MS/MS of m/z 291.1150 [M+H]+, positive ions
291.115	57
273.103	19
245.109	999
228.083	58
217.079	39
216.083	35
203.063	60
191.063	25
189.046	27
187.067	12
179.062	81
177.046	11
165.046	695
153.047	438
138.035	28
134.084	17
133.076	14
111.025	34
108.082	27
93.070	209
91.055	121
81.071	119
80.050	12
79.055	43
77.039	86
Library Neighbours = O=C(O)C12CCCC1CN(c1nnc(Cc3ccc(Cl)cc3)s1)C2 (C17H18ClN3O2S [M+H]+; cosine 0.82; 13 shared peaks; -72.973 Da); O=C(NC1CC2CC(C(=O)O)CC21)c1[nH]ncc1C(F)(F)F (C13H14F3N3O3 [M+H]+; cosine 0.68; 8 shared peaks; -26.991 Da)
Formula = C15H15FN2O3
Neutral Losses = CH2O2 (formic acid (or H2O + CO)) to 245.109
Smiles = O=C(O)C12CCCC1CN(c1nc3cc(F)ccc3o1)C2
Name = (3aS,6aR)-2-(5-fluoro-1,3-benzoxazol-2-yl)-octahydrocyclopenta[c]pyrrole-3a-carboxylic acid
Instrument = Bruker timsTOF Pro 2
Collision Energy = 40 eV
Ccs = 163.0
